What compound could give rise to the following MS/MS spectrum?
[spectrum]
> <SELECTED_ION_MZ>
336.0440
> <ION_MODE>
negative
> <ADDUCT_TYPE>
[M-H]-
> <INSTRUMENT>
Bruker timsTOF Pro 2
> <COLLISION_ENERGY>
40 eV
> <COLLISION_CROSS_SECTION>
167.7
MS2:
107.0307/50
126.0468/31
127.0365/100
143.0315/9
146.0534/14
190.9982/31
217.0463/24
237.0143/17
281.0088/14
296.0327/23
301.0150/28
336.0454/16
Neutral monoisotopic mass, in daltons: 337.0508. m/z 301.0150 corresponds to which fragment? C11H6F3N3O2S-. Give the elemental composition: C12H11F4N3O2S. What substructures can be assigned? sulfonamide; benzene ring; pyrazole; aryl fluoride. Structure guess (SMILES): Cc1cc(F)c(S(=O)(=O)Nc2cn(C)nc2C(F)F)cc1F. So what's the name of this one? N-[3-(difluoromethyl)-1-methyl-1H-pyrazol-4-yl]-2,5-difluoro-4-methylbenzene-1-sulfonamide.
